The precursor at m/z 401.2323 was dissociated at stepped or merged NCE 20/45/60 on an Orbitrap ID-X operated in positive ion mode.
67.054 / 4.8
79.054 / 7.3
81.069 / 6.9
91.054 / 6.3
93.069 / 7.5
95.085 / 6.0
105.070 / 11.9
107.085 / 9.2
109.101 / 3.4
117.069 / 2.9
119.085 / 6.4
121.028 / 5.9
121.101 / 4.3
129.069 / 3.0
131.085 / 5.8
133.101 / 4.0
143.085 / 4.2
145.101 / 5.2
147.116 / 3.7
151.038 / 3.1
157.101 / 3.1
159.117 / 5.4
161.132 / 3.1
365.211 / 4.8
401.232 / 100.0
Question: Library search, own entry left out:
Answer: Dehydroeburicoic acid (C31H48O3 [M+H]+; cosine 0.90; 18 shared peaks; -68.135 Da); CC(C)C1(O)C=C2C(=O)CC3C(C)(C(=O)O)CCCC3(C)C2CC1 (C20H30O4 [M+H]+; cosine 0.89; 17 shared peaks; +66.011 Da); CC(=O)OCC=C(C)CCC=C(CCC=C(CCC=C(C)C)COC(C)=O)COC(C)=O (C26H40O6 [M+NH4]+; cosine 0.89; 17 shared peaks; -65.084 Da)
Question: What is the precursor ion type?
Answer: [M+H]+
Question: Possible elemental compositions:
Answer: C24H32O5 (+0.1 ppm), C17H38ClN2O4P (-1.9 ppm), C19H32F4O4 (+3.4 ppm); 34 CHNOPSFCl formulas within 5 ppm
Question: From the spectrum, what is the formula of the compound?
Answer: C24H32O5
Question: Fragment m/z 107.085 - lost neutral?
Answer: C16H22O5
Question: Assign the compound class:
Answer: Lipids and lipid-like molecules / Steroids and steroid derivatives
Question: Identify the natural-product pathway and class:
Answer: Terpenoids / Steroids / Bufadienolides
Question: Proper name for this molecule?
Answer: Desacetylcinobufagin
Question: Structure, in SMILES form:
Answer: CC12CCC(O)CC1CCC1C2CCC2(C)C(c3ccc(=O)oc3)C(O)C3OC132
Question: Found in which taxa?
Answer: Bufo bufo, Bufo gargarizans
